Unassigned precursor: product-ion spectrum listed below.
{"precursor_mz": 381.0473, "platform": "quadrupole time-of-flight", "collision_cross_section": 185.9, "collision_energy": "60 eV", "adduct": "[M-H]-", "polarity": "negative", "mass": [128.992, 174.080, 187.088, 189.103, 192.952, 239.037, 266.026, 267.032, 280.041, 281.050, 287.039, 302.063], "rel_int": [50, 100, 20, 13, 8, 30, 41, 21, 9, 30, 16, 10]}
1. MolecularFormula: C17H16ClFN2O3S
2. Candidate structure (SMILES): CC1CC(=O)N(C)c2ccc(NS(=O)(=O)c3cccc(Cl)c3F)cc21
